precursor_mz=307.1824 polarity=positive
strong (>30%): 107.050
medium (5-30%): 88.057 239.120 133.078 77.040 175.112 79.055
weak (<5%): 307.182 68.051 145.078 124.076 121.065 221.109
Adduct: [M+H]+
Formula: C17H23FN2O2
Precursor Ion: C17H24FN2O2+
Fragments: 239.120 C12H16FN2O2+, 107.050 C7H7O+, 88.057 C4H7FN+
Smiles: O=C(NCc1ccccc1OC1CCCC1)C1CC(F)CN1
Name: (2R,4S)-N-{[2-(cyclopentyloxy)phenyl]methyl}-4-fluoropyrrolidine-2-carboxamide
Instrument: Bruker timsTOF Pro 2
Collision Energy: 20/40/60 eV combined
Ccs: 178.1
